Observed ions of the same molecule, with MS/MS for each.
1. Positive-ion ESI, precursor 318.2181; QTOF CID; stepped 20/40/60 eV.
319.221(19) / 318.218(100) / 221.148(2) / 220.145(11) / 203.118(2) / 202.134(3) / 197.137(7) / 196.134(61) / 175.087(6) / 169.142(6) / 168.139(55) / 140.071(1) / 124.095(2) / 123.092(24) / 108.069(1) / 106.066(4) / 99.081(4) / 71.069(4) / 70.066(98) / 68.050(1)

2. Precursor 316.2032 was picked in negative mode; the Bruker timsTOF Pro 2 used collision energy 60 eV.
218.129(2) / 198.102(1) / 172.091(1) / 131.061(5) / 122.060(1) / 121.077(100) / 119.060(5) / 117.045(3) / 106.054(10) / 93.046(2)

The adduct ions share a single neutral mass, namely 317.2108 from 318.2181 as [M+H]+, 317.2105 from 316.2032 as [M-H]-.
{"formula": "C18H27N3O2", "fragments": "from the [M+H]+ precursor, 220.145 C12H18N3O+; 196.134 C11H18NO2+; 168.139 C10H18NO+; 123.092 C7H11N2+; 70.066 C4H8N+", "smiles": "CCc1cccnc1NC(=O)C1CCCN1C(=O)CC(C)(C)C"}
